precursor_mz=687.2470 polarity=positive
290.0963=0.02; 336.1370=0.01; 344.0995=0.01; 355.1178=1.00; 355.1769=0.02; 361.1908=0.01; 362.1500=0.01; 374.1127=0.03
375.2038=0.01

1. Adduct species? [2M+Na]+
2. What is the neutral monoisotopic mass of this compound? 332.1285
3. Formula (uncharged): C16H17FN4O3
4. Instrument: Bruker timsTOF Pro 2
5. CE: 40 eV
6. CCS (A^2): 257.0
